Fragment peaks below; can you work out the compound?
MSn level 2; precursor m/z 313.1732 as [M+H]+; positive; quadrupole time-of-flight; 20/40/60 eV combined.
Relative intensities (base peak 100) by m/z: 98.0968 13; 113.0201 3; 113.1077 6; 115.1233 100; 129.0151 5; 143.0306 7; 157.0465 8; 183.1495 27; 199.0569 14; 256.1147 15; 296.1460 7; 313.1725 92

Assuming [M+H]+, what neutral mass results? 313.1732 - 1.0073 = 312.1659 Da.
28 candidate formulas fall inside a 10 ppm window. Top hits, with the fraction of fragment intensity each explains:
C11H28N4O2S2 +1.8 ppm, 75%
C16H22F2N2O2 +3.2 ppm, 100%
C10H24N4O7 +4.6 ppm, 79%
C19H21FN2O +6.8 ppm, 82%
A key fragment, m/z 113.0201, matches C6H3F2+ derived from C16H22F2N2O2 and has no counterpart in C19H21FN2O.
Formula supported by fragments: C16H22F2N2O2, +3.2 ppm, RDBE 6.
Which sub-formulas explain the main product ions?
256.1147 C13H16F2NO2+, loss of C3H7N
199.0569 C10H9F2O2+, loss of C6H14N2
183.1495 C10H19N2O+, loss of C6H4F2O
115.1233 C6H15N2+, loss of C10H8F2O2
98.0968 C6H12N+, loss of C10H11F2NO2
Annotation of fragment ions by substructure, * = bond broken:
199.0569 *C(=O)CCCOc1ccc(F)cc1F
183.1495 *CCCC(=O)N1CC(C)NC(C)C1
115.1233 *N1CC(C)NC(C)C1
98.0968 *CC(C)NC(C)C*
Candidate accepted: CC1CN(C(=O)CCCOc2ccc(F)cc2F)CC(C)N1, C16H22F2N2O2.
